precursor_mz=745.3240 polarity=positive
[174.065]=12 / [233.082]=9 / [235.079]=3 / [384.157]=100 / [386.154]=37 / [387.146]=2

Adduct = [2M+Na]+
Neutral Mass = 361.1669
Formula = C18H24ClN5O
Precursor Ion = C36H48Cl2N10NaO2+
Fragments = 233.082 C11H15ClN2Na+; 174.065 C7H9N3NaO+
Smiles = CC(C)n1ccc(NC(=O)N2CCN(Cc3ccc(Cl)cc3)CC2)n1
Instrument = Bruker timsTOF Pro 2
Collision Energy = 40 eV
Ccs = 289.8
